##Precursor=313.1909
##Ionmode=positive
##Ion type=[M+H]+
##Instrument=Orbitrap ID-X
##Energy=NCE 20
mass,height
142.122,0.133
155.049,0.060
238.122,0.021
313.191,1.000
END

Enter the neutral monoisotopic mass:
312.1838
Based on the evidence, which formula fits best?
C19H24N2O2
What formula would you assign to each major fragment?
155.049 C11H7O+, 142.122 C8H16NO+
What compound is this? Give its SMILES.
COCCN1CCC(NC(=O)c2ccc3ccccc3c2)CC1
